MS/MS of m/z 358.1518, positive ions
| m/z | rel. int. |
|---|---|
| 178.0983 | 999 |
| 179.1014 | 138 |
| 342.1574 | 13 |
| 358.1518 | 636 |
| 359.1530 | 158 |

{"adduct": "[M+H]+", "formula": "C17H19N5O4", "rdbe": "11", "groups": "amide, tertiary amine, nitro, benzene ring, pyrimidine", "smiles": "c1cc([N+](=O)[O-])ccc1N(C)C(=O)CN1CCc2c(ncn(C)c2=O)C1", "name": "N-methyl-2-{3-methyl-4-oxo-3H,4H,5H,6H,7H,8H-pyrido[3,4-d]pyrimidin-7-yl}-N-(4-nitrophenyl)acetamide", "instrument": "Bruker timsTOF Pro 2", "collision_energy": "20 eV", "ccs": "189.4"}
